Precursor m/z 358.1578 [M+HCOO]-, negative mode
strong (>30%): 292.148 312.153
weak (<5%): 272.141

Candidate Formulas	C10H22ClF2N7 (+0.9 ppm), C15H21F2N3O2 (-1.9 ppm), C21H19N3 (+5.4 ppm), C14H29Cl2NO2 (+6.6 ppm); 27 CHNOPSFCl formulas within 10 ppm
Formula	C15H21F2N3O2
Fragments	312.153 C15H20F2N3O2-; 272.141 C15H18N3O2-
Rdbe	6
Smiles	O=C(NCC(F)(F)C1(O)CCCCC1)c1n[nH]c2c1CCC2
Instrument	Bruker timsTOF Pro 2
Collision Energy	20 eV
Ccs	182.4
